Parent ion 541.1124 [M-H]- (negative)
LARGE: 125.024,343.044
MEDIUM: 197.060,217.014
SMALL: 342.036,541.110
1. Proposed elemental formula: C30H22O10
2. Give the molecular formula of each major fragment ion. 343.044 C17H11O8-; 342.036 C17H10O8-; 217.014 C11H5O5-; 197.060 C13H9O2-; 125.024 C6H5O3-
3. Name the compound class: Chalcones and dihydrochalcones
4. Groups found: ketone; phenol; benzene ring
5. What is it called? Chamaechromone
6. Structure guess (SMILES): c1(=O)c(C(C(=O)c2c(O)cc(O)cc2O)C(c2ccc(O)cc2)c2ccc(O)cc2)coc2cc(O)cc(O)c12
7. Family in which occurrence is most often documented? Thymelaeaceae
8. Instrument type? Orbitrap ID-X
9. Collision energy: NCE 20
